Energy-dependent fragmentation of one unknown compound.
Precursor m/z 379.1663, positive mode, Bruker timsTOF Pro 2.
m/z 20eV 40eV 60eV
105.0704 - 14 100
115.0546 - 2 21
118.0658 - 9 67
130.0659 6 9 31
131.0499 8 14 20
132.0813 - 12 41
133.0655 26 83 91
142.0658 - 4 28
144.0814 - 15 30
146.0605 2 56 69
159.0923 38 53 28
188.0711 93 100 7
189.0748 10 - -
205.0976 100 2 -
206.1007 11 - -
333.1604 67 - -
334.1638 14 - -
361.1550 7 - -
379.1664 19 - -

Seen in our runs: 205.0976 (C11H13N2O2+) tops the low-energy scan, 105.0704 (C8H9+) tops the high-energy scan.
1. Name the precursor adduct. [M+H]+
2. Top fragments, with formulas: 333.1604 C21H21N2O2+; 205.0976 C11H13N2O2+; 188.0711 C11H10NO2+; 159.0923 C10H11N2+; 146.0605 C9H8NO+; 144.0814 C10H10N+; 142.0658 C10H8N+; 133.0655 C9H9O+
3. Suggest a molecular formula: C22H22N2O4
4. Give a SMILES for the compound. O=C(CC1CCOc2ccccc21)NC(Cc1c[nH]c2ccccc12)C(=O)O
